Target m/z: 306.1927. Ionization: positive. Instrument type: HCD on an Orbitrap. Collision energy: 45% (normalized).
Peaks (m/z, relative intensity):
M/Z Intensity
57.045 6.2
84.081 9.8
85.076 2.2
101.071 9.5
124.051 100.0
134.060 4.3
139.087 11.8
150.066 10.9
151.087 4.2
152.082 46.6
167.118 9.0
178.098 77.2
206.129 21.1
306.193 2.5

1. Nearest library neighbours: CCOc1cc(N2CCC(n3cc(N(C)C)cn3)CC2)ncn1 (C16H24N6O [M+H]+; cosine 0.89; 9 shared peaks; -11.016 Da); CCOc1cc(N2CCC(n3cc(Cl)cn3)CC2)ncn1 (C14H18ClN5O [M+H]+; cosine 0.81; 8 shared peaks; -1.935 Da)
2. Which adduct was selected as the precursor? [M+H]+
3. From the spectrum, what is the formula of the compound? C15H23N5O2
4. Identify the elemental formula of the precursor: C15H24N5O2+
5. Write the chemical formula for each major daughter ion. 206.129 C11H16N3O+, 178.098 C9H12N3O+, 152.082 C7H10N3O+, 139.087 C7H11N2O+, 124.051 C5H6N3O+
6. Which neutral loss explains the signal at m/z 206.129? C4H8N2O
7. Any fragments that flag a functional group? 84.081 = tetrahydropyridinium (piperidine type)
8. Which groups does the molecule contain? urea; piperidine; pyrimidine
9. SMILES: CCOc1cc(N2CCC(N3CCCNC3=O)CC2)ncn1
